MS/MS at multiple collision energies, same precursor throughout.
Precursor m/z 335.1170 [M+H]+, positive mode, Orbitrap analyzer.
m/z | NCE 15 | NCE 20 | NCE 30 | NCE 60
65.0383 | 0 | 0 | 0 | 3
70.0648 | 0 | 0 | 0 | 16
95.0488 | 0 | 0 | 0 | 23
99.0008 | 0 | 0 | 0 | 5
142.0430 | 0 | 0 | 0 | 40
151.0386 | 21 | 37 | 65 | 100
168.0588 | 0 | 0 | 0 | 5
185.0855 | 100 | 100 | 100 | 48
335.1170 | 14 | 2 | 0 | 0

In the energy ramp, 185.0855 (C7H13N4S+) starts as the base peak and 151.0386 (C8H7O3+) ends as it.
{"fragments": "185.0855 C7H13N4S+, 151.0386 C8H7O3+, 142.0430 C5H8N3S+, 95.0488 C6H7O+, 70.0648 C4H8N+", "formula": "C15H18N4O3S", "smiles": "COc1ccc(C(=O)N2CCN(c3nnc(C)s3)CC2)c(O)c1"}
